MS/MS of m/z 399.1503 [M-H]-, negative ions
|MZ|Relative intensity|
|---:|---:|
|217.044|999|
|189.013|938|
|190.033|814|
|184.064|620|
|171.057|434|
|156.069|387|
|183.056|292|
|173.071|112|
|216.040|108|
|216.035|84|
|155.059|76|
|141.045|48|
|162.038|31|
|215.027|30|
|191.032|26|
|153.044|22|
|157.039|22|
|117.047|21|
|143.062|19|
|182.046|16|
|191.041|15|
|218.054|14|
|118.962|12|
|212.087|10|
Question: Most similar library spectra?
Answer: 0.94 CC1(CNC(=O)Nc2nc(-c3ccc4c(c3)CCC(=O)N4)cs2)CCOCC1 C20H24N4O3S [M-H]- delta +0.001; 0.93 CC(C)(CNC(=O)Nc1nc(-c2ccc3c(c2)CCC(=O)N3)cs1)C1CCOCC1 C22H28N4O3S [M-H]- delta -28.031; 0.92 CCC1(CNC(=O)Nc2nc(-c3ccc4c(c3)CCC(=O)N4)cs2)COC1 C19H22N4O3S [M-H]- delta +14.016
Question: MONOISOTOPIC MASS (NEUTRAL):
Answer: 400.1569
Question: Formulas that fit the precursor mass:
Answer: C17H31ClFO5P (-1.5 ppm), C20H24N4O3S (+1.7 ppm), C16H28F3N2O2PS (+3.6 ppm), C16H24N4O8 (-4.6 ppm), C14H27Cl2FN6O2 (+4.8 ppm); 131 CHNOPSFCl formulas within 10 ppm
Question: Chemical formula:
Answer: C20H24N4O3S
Question: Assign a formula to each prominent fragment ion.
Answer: 217.044 C11H9N2OS-
Question: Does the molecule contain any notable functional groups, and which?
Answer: lactam, urea, benzene ring, thiazole
Question: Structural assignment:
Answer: CC(CC1CCOC1)NC(=O)Nc1nc(-c2ccc3c(c2)CCC(=O)N3)cs1
Question: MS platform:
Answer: Bruker timsTOF Pro 2
Question: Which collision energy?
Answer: 60 eV
Question: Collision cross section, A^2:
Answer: 210.0
